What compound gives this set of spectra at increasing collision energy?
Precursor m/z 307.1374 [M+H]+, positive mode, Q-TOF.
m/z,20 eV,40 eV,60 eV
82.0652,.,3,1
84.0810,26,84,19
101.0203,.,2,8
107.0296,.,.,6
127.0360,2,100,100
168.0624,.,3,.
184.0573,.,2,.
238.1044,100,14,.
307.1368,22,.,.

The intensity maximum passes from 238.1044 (C13H14F2NO+) at low energy to 127.0360 (C7H5F2+) at high energy.
{"fragments": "238.1044 C13H14F2NO+, 127.0360 C7H5F2+, 84.0810 C5H10N+", "formula": "C15H16F2N4O", "smiles": "c1cnnn1C1CCN(C(=O)Cc2ccc(F)c(F)c2)CC1"}
